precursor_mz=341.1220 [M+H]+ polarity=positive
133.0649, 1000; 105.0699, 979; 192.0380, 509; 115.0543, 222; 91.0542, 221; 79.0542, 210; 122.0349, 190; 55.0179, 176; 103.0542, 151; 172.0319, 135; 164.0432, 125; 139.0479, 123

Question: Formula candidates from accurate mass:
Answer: C15H15F3N4O2 (0.0 ppm), C13H12N10O2 (+0.7 ppm), C14H19F3O6 (+4.0 ppm), C13H20F3N2O3P (-4.8 ppm); 40 CHNOPSFCl formulas within 5 ppm
Question: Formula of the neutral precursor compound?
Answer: C15H15F3N4O2
Question: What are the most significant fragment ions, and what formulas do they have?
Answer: 192.0380 C6H5F3N3O+, 133.0649 C9H9O+, 105.0699 C8H9+
Question: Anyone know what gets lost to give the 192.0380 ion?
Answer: C9H11NO
Question: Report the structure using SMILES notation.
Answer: O=C(Nc1cnn(CC(F)(F)F)c1)NC1c2ccccc2CC1O
Question: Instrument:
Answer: Orbitrap ID-X
Question: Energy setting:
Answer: NCE 60%
